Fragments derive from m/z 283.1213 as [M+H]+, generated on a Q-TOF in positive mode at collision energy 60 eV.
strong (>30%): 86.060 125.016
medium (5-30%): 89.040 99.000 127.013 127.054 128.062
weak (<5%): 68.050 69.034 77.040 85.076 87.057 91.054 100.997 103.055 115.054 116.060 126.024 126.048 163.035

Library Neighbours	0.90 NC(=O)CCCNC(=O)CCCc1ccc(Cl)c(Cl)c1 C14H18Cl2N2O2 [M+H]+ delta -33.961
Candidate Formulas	C14H19ClN2O2 (+1.8 ppm), C9H20Cl2N6 (+4.9 ppm), C15H14N4O2 (+8.3 ppm); 28 CHNOPSFCl formulas within 10 ppm
Formula	C14H19ClN2O2
Precursor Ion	C14H20ClN2O2+
Diagnostic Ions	125.016 = chlorobenzyl; 77.040 = phenyl
Groups	amide, benzene ring, aryl chloride
Smiles	NC(=O)CCCNC(=O)CCCc1ccc(Cl)cc1
Name	4-[4-(4-chlorophenyl)butanamido]butanamide
